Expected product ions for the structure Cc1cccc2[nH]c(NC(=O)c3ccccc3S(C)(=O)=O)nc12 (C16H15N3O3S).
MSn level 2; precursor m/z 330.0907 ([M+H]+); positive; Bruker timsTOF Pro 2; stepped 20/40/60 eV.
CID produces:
- major (30-100%): 183.0117 [C8H7O3S+]
- moderate (5-30%): 104.0258 148.0873 [C8H10N3+] 185.0085 330.0908 [C16H16N3O3S+]
- minor (0-5%): 76.0306 [C6H4+] 80.0256 81.0335 91.0542 92.0256 109.0287 120.0208 151.9932
Collision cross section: 168.1
